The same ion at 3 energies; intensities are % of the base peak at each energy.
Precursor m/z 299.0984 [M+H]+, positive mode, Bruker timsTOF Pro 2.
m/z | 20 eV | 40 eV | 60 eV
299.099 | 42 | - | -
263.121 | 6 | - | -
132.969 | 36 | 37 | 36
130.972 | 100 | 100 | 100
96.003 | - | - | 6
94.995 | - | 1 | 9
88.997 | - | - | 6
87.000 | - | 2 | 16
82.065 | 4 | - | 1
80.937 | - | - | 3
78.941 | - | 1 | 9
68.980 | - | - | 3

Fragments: 130.972 C5H4ClS+
Formula: C14H19ClN2OS
Name: N-{1-[(5-chlorothiophen-2-yl)methyl]piperidin-4-yl}cyclopropanecarboxamide
Smiles: C1CN(Cc2ccc(Cl)s2)CCC1NC(=O)C1CC1
